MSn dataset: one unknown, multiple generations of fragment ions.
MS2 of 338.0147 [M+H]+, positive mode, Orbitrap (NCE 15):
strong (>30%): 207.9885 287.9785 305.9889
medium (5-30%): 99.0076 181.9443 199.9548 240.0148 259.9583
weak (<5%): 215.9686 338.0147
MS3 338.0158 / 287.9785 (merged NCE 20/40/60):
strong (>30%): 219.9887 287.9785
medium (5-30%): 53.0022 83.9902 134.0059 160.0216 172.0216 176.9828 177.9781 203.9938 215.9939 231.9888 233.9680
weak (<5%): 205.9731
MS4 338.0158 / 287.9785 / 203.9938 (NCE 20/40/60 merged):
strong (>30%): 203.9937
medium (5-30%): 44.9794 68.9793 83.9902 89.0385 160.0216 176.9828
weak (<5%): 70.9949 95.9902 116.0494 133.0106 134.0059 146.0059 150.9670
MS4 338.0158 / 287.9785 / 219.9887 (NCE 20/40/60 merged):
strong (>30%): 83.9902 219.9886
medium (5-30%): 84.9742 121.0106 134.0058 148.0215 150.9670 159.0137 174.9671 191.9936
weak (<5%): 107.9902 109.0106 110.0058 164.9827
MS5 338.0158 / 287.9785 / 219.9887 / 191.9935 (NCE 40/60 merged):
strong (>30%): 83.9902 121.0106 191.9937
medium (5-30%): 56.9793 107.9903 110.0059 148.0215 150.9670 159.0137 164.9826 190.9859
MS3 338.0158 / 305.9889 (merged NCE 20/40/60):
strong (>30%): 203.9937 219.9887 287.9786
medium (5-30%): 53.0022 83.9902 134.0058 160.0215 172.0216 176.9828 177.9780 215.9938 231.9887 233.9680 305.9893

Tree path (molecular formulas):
C14H12NO5S2+, minus CH6O2 gives C13H6NO3S2+, minus C3O3 gives C10H6NS2+
C14H12NO5S2+, minus CH6O2 gives C13H6NO3S2+, minus C3O2 gives C10H6NOS2+, minus CO gives C9H6NS2+
C14H12NO5S2+, minus CH4O gives C13H8NO4S2+
FORMULA	C14H11NO5S2
CLASS	Bi- and oligothiophenes
SMILES	COC(=O)c1sc(-c2cccs2)cc1NC(=O)C=CC(=O)O
